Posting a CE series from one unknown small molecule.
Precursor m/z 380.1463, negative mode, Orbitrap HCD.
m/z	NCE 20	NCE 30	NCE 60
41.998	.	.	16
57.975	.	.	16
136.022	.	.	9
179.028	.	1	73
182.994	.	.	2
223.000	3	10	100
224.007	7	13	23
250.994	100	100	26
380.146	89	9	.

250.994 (C10H7N2O2S2-) is most intense at low collision energy but is overtaken by 223.000 (C9H7N2OS2-) at high collision energy.
Question: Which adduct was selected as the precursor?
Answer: [M-H]-
Question: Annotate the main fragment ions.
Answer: 250.994 C10H7N2O2S2-; 224.007 C9H8N2OS2-; 223.000 C9H7N2OS2-; 179.028 C8H7N2OS-; 41.998 CNO-
Question: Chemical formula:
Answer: C18H27N3O2S2
Question: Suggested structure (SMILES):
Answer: CCCCN(CCCC)C(=O)CSc1nc2sc(C)c(C)c2c(=O)[nH]1
